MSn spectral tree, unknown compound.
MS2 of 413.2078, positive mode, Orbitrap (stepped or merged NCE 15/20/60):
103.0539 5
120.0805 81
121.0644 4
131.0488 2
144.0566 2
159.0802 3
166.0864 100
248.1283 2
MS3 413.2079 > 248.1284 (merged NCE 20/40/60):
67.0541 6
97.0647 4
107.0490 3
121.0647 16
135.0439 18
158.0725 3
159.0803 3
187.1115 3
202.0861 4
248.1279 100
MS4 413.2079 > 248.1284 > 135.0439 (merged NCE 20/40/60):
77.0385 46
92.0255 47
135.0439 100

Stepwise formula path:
C23H29N2O5+ -(C9H11NO2)-> C14H18NO3+
- Precursor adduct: [M+H]+
- What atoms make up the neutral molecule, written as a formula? C23H28N2O5
- Molecular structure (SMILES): C1COCCC1(CNC(=O)NC(Cc1ccccc1)C(=O)O)c1ccc(OC)cc1
